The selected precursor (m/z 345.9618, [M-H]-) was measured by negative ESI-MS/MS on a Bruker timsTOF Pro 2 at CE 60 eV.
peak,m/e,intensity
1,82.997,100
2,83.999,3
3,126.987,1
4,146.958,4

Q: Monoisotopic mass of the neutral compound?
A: 346.9689
Q: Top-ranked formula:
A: C12H10ClNO5S2
Q: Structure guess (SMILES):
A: s1cc(S(=O)(=O)Nc2cc(Cl)cc(C)c2O)cc1C(=O)O
